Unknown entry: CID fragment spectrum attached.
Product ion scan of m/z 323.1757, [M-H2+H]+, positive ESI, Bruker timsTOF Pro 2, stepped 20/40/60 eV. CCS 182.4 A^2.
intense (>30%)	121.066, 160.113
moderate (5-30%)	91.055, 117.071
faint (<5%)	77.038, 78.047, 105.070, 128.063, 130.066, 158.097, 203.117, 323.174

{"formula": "C20H24N2O2", "groups": "amide, methoxy, tertiary amine, benzene ring", "smiles": "c12ccccc1CN(C(C)C(=O)NCc1ccc(OC)cc1)CC2", "name": "N-[(4-methoxyphenyl)methyl]-2-(1,2,3,4-tetrahydroisoquinolin-2-yl)propanamide"}
